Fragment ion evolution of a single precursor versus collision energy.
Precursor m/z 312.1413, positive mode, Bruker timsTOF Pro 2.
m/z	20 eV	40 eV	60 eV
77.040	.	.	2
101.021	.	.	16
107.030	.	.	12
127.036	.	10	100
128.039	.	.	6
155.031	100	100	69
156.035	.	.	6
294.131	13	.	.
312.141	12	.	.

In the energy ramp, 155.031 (C8H5F2O+) starts as the base peak and 127.036 (C7H5F2+) ends as it.
adduct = [M+H]+
fragments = 294.131 C16H18F2NO2+; 155.031 C8H5F2O+; 127.036 C7H5F2+
formula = C16H19F2NO3
smiles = Cc1cc(F)c(C(=O)N2CCCC(CCC(=O)O)C2)cc1F
